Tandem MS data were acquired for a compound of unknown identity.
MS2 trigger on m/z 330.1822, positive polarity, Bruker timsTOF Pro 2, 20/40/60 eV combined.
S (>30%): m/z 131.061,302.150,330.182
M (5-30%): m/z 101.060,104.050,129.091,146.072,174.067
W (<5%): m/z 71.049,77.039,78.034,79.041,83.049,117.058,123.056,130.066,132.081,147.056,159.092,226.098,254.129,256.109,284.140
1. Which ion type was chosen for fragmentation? [M+H]+
2. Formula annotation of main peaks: 302.150 C16H20N3O3+; 131.061 C8H7N2+; 104.050 C7H6N+
3. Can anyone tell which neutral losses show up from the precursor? C2H4 (ethylene) to 302.150
4. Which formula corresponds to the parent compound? C18H23N3O3
5. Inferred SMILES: CCOC1(c2nc(C3(c4ccncc4)CCC3)no2)CCOCC1
